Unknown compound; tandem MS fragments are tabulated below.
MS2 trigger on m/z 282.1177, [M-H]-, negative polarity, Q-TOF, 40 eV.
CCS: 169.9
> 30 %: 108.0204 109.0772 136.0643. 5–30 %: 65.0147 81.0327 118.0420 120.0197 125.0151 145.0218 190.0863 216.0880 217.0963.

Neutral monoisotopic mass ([M-H]-): 282.1177 + 1.0073 = 283.1250 Da
10 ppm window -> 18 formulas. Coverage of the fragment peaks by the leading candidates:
C12H15F2N5O +1.8 ppm, 100%
C9H16F3N5O2 -2.2 ppm, 77%
C10H20F2N3O2P -4.0 ppm, 77%
C8H22N5O2PS +6.3 ppm, 81%
C7H18FN7O2S +8.1 ppm, 74%
With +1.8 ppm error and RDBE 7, C12H15F2N5O fits the fragments better than the alternatives.
What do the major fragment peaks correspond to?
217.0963 C10H11N5O-, loss of C2H3F2
216.0880 C10H10N5O-, loss of C2H4F2
109.0772 C6H9N2-, loss of C6H5F2N3O
108.0204 C4H2N3O-, loss of C8H12F2N2
65.0147 C3HN2-, loss of C9H13F2N3O
Assign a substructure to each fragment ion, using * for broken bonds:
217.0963 *n1cc(NC(=O)c2cc(C(C)C)[nH]n2)cn1
216.0880 *n1cc(NC(=O)c2cc(C(C)C)[nH]n2)cn1
109.0772 *c1cc(C(C)C)[nH]n1
The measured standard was N-[1-(2,2-difluoroethyl)-1H-pyrazol-4-yl]-5-(propan-2-yl)-1H-pyrazole-3-carboxamide (C12H15F2N5O), SMILES CC(C)c1cc(C(=O)Nc2cnn(CC(F)F)c2)n[nH]1.
